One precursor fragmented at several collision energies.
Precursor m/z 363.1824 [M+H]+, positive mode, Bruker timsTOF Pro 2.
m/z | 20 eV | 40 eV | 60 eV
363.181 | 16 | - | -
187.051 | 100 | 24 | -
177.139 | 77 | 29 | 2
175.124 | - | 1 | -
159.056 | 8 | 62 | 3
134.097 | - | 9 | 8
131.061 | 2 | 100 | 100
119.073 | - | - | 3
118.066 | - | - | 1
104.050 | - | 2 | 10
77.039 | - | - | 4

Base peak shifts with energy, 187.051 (C10H7N2O2+) first, then 131.061 (C8H7N2+) at the top of the ramp.
1. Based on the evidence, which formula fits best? C21H22N4O2
2. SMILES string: n1cc(=O)n(CC(=O)N2CCN(c3cccc(C)c3)CC2)c2ccccc12
